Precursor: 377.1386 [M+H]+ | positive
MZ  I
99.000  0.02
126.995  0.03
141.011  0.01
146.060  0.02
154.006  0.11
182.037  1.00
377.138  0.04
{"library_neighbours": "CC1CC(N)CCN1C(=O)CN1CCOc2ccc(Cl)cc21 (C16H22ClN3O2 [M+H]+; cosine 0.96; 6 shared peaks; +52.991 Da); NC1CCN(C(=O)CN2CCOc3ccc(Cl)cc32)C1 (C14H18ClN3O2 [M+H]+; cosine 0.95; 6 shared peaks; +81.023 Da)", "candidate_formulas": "C16H26ClN2O4P (-1.5 ppm), C13H29O8PS (-2.0 ppm), C18H21ClN4O3 (+2.9 ppm), C15H31Cl2O4P (-6.3 ppm), C12H21F4N4O3P (+6.9 ppm); 124 CHNOPSFCl formulas within 10 ppm", "formula": "C18H21ClN4O3", "smiles": "Cc1nc(C2(NC(=O)CN3CCOc4ccc(Cl)cc43)CCCC2)no1", "instrument": "Bruker timsTOF Pro 2", "collision_energy": "stepped 20/40/60 eV", "ccs": "184.1"}
